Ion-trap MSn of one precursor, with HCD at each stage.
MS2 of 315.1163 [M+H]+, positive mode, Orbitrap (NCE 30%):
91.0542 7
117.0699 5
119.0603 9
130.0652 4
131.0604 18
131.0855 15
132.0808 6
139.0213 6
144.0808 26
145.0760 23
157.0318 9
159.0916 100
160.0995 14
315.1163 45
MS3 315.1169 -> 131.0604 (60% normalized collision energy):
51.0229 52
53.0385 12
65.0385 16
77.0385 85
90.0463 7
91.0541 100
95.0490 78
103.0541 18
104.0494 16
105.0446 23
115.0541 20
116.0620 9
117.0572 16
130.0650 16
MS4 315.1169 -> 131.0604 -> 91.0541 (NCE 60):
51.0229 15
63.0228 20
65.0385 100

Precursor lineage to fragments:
C17H19N2O2S+ -(C9H12O2S)-> C8H7N2+ -(CN2)-> C7H7+
Formula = C17H18N2O2S
Smiles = Cc1ccc(S(=O)(=O)NN=C(c2ccccc2)C2CC2)cc1
